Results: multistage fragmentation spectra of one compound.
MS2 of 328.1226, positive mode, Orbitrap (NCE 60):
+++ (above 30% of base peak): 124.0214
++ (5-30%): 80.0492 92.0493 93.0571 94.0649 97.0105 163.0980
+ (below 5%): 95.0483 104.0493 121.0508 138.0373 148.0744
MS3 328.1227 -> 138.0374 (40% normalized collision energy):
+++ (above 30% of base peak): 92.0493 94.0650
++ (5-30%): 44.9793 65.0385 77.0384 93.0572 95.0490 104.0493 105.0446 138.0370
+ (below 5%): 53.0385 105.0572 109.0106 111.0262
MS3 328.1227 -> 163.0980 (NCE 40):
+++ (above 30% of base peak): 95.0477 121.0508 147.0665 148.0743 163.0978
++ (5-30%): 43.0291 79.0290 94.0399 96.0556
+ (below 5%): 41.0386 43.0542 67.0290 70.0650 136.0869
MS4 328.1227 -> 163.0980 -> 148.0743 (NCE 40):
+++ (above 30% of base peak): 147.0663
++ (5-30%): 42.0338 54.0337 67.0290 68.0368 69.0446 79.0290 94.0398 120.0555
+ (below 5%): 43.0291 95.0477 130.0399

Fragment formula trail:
C16H18N5OS+ -(C9H10N4O)-> C7H8NS+
C16H18N5OS+ -(C8H7NOS)-> C8H11N4+ -(CH3)-> C7H8N4+
Which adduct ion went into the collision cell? [M+H]+
Formula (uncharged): C16H17N5OS
Assigned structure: CC(C)c1nnc2ccc(SCC(=O)Nc3ccccc3)nn12
